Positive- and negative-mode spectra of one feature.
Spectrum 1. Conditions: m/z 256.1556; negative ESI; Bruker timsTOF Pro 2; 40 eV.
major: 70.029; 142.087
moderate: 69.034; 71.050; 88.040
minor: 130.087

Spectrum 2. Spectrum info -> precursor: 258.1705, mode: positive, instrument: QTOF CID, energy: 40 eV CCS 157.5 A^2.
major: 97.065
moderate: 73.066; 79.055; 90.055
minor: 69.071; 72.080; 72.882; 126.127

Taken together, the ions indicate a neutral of 257.1629 from 256.1556 as [M-H]-, 257.1632 from 258.1705 as [M+H]+.
{"formula": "C13H23NO4", "fragments": "from the [M-H]- precursor, 142.087 C7H12NO2-, 88.040 C3H6NO2-, 71.050 C4H7O-, 70.029 C3H4NO-, 69.034 C4H5O-", "smiles": "CCC(C)(CC(=O)O)NC(=O)C(C)OCC1CC1"}
